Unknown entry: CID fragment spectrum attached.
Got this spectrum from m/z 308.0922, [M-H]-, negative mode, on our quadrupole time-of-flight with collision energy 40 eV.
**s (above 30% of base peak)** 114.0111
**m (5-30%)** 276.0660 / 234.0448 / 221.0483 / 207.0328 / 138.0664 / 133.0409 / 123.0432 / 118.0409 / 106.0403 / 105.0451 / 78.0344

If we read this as [M-H]-, the neutral should be 308.0922 + 1.0073 = 309.0995 Da.
Mass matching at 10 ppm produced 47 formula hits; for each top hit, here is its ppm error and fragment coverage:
C13H16ClN5O2 +0.7 ppm, 100%
C8H13F2N7O4 -0.8 ppm, 97%
C12H16N5O3P +1.3 ppm, 100%
C11H12FN7O3 +2.9 ppm, 100%
C14H11N7O2 +6.6 ppm, 100%
Fragment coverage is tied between C13H16ClN5O2 and C14H11N7O2; the assignment is C13H16ClN5O2 (+0.7 ppm, RDBE 8).
Fragment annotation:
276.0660 C12H11ClN5O-, loss of methanol (CH4O)
221.0483 C11H10ClN2O-, loss of C2H5N3O
207.0328 C10H8ClN2O-, loss of C3H7N3O
138.0664 C6H8N3O-, loss of C7H7ClN2O
133.0409 C7H5N2O-, loss of C6H10ClN3O
118.0409 C6H4N3-, loss of C7H11ClN2O2
114.0111 C5H5ClN-, loss of C8H10N4O2
106.0403 C5H4N3-, loss of C8H11ClN2O2
105.0451 C6H5N2-, loss of C7H10ClN3O2
Fragment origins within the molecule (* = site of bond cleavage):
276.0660 *C1CN(C(=O)c2cc(Cl)cn2C)CC1c1c[nH]nn1
207.0328 *C1CN(C(=O)c2cc(Cl)cn2C)CC1*
114.0111 *c1cc(Cl)cn1C
Compound: 4-[(3S,4S)-1-(4-chloro-1-methyl-1H-pyrrole-2-carbonyl)-4-methoxypyrrolidin-3-yl]-1H-1,2,3-triazole. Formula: C13H16ClN5O2. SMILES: COC1CN(C(=O)c2cc(Cl)cn2C)CC1c1c[nH]nn1.
